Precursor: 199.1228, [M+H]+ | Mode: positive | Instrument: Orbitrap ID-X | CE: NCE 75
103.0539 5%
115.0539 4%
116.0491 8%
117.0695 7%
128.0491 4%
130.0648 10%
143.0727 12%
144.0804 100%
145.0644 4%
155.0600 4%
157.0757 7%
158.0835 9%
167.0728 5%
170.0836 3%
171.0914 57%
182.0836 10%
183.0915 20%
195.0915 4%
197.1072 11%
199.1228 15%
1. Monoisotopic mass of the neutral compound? 198.1157
2. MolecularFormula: C13H14N2
3. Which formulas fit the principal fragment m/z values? 183.0915 C12H11N2+, 171.0914 C11H11N2+, 143.0727 C10H9N+
4. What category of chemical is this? Quinolines and derivatives / Benzoquinolines
5. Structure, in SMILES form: Nc1c2c(nc3ccccc13)CCCC2
6. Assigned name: Tacrine
